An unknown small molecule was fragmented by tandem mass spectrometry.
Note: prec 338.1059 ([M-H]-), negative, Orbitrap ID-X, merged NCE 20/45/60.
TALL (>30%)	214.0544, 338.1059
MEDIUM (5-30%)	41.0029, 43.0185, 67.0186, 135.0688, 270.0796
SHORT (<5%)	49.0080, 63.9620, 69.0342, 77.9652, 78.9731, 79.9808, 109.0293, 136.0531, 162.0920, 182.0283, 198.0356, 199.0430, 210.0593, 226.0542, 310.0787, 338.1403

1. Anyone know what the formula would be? C16H21NO5S
2. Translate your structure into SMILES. c1ccc(C(O)CCNS(=O)(=O)c2cc(C)c(C)cc2OC)o1
